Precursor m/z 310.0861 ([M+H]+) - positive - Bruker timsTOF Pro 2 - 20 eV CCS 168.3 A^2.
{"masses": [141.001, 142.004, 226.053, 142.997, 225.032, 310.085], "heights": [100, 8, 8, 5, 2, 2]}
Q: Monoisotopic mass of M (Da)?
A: 309.0783
Q: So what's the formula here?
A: C13H15N3O4S
Q: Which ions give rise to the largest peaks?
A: 226.053 C10H12NO3S+; 141.001 C6H5O2S+
Q: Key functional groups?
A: amide; methoxy; morpholine; thiophene
Q: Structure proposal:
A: COc1csc(C(=O)N2CCOCC2c2nnc(C)o2)c1
